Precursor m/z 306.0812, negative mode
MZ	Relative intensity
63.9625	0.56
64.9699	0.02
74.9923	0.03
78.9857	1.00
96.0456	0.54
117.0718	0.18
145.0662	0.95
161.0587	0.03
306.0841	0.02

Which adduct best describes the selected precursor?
[M-H]-
Candidate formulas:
C15H17NO4S (+2.1 ppm), C10H18ClN5O2S (+4.9 ppm), C16H10FN5O (+5.0 ppm); 47 CHNOPSFCl formulas within 10 ppm
MolecularFormula:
C15H17NO4S
What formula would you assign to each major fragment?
145.0662 C10H9O-, 117.0718 C9H9-, 96.0456 C5H6NO-, 78.9857 CH3O2S-, 63.9625 O2S-
Identify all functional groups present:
amide; sulfone; benzene ring; furan
Write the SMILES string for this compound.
O=S1(=O)CCC(NC(=O)c2oc3cc(C)ccc3c2C)C1
Which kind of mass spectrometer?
Bruker timsTOF Pro 2
Which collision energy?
40 eV
CCS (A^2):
176.8
